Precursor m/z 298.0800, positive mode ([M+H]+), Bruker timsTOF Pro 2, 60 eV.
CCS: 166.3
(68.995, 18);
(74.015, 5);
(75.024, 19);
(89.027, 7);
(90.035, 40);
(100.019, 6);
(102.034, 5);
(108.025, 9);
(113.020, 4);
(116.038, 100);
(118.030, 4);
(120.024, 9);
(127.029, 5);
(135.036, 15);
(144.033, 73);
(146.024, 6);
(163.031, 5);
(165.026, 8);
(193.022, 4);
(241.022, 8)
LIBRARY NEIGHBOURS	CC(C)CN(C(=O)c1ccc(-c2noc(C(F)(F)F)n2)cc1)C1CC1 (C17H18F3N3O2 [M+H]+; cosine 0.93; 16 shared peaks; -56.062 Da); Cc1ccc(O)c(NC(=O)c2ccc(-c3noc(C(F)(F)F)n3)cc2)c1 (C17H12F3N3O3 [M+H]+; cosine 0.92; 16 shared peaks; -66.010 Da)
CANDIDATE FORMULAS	C13H10F3N3O2 (+0.7 ppm), C9H17FN3O3PS (+5.0 ppm), C15H11N3O4 (-7.5 ppm), C13H16ClN3OS (+8.3 ppm); 45 CHNOPSFCl formulas within 10 ppm
FORMULA	C13H10F3N3O2
PRECURSOR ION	C13H11F3N3O2+
FRAGMENTS	241.022 C10H4F3N2O2+; 165.026 C8H3F2N2+; 127.029 C8H3N2+; 100.019 C7H2N+; 68.995 CF3+
NAME	3-[4-(azetidine-1-carbonyl)phenyl]-5-(trifluoromethyl)-1,2,4-oxadiazole
SMILES	O=C(c1ccc(-c2noc(C(F)(F)F)n2)cc1)N1CCC1
